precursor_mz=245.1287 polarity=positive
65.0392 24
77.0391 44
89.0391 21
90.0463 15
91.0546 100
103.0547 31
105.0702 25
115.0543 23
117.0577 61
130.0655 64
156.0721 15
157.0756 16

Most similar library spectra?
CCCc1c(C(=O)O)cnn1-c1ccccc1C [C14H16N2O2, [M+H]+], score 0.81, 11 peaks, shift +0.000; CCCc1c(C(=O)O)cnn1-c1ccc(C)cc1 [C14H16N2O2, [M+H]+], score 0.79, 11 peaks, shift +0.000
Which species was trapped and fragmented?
[M+H]+
Candidate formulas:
C14H16N2O2 (+1.0 ppm), C13H21ClO2 (-6.5 ppm), C7H13FN8O (+7.3 ppm); 12 CHNOPSFCl formulas within 10 ppm
What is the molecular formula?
C14H16N2O2
What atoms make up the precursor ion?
C14H17N2O2+
Peak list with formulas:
157.0756 C10H9N2+, 91.0546 C7H7+, 90.0463 C7H6+, 89.0391 C7H5+, 77.0391 C6H5+
Rings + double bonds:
8
What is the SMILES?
Cc1ccccc1-n1ncc(C(=O)O)c1C(C)C
Which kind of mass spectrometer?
Bruker timsTOF Pro 2
CE:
60 eV
CCS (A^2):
154.1
